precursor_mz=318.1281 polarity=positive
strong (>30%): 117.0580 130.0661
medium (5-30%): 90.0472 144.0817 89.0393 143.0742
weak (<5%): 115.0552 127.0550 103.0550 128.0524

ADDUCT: [M+H]+
NEUTRAL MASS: 317.1198
FORMULA: C16H19N3O2S
FRAGMENTS: 144.0817 C10H10N+, 143.0742 C10H9N+, 130.0661 C9H8N+, 117.0580 C8H7N+, 115.0552 C9H7+, 90.0472 C7H6+, 89.0393 C7H5+
SMILES: CC(C)c1nc(S(=O)(=O)N2CC3(CC3)c3ccccc32)c[nH]1
NAME: 1'-{[2-(propan-2-yl)-1H-imidazol-4-yl]sulfonyl}-1',2'-dihydrospiro[cyclopropane-1,3'-indole]
INSTRUMENT: Bruker timsTOF Pro 2
COLLISION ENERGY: 60 eV
CCS: 169.7
